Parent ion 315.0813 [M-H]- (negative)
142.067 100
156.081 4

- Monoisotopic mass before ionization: 316.0882
- Empirical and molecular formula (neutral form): C16H16N2O3S
- Major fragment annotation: 142.067 C10H8N-
- m/z 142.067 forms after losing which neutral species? C6H7NO3S
- Any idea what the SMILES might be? Cc1cc(C(=O)NC2(C(=O)O)CCSC2)c2ccccc2n1
- Which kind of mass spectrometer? Bruker timsTOF Pro 2
- Which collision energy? 60 eV
- Collision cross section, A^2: 178.6
